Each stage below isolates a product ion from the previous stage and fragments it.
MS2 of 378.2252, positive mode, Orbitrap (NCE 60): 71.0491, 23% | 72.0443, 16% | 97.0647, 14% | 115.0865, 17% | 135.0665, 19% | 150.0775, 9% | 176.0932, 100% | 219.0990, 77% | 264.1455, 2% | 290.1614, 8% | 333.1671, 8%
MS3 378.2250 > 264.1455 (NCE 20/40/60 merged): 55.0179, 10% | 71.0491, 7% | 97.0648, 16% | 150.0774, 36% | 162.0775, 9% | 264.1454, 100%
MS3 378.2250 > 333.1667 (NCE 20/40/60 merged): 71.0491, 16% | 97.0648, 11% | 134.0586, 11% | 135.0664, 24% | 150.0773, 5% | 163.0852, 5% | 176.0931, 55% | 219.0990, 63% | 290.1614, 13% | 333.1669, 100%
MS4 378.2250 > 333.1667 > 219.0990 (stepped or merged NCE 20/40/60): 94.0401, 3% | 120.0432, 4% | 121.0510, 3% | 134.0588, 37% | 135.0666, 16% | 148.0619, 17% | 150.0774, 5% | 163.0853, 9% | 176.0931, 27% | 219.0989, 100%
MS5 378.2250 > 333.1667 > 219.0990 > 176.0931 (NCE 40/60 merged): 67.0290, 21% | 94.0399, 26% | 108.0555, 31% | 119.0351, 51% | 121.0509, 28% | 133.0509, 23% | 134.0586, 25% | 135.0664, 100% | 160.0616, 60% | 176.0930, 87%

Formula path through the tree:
C17H28N7O3+ -(C5H10N2O)-> C12H18N5O2+
C17H28N7O3+ -(C2H7N)-> C15H21N6O3+ -(C6H10O2)-> C9H11N6O+ -(CHNO)-> C8H10N5+
How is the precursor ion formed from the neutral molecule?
[M+H]+
Write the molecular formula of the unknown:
C17H27N7O3
Any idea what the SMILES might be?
CN(C)C(=O)NCCN(C)c1ncnc2c1ncn2CC(O)C1CCCO1
